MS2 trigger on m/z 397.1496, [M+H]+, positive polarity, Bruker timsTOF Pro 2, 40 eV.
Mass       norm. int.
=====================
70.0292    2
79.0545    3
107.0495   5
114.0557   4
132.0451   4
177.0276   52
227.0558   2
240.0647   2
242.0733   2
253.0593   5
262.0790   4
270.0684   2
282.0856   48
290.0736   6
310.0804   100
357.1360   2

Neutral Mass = 396.1409
Formula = C18H19F3N4O3
Neutral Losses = C4H9NO (morpholine) to 310.0804
Smiles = Cc1ccc(NC(=O)c2cnn(C)c2C(F)(F)F)cc1C(=O)N1CCOCC1
Name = 1-methyl-N-[4-methyl-3-(morpholine-4-carbonyl)phenyl]-5-(trifluoromethyl)-1H-pyrazole-4-carboxamide
